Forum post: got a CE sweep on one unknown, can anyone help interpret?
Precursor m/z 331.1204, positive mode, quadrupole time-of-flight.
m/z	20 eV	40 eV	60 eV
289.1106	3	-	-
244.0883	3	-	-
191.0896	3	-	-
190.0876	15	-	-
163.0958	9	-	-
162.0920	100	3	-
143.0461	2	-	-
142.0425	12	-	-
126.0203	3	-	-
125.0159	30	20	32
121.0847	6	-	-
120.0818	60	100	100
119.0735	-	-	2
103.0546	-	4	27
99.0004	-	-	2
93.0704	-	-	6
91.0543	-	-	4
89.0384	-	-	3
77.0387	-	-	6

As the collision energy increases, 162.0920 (C10H12NO+) gives way to 120.0818 (C8H10N+) as the dominant ion.
Ionization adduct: [M+H]+
Which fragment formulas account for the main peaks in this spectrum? 190.0876 C11H12NO2+, 162.0920 C10H12NO+, 142.0425 C7H9ClN+, 125.0159 C7H6Cl+, 120.0818 C8H10N+, 103.0546 C8H7+
Top-ranked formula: C18H19ClN2O2
Which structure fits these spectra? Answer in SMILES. CC(=O)NC(Cc1ccccc1)C(=O)NCc1ccc(Cl)cc1
